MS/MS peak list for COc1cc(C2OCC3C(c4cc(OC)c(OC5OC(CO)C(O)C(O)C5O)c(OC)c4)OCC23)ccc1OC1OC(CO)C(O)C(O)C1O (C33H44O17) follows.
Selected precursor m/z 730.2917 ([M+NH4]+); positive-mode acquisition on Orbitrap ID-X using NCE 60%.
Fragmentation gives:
85.0279 [16],
117.0693 [18],
137.0592 [83],
145.0644 [60],
160.0513 [18],
167.0701 [32],
173.0594 [78],
175.0751 [100],
187.0750 [49],
190.0619 [30],
205.0856 [21],
217.0855 [49]
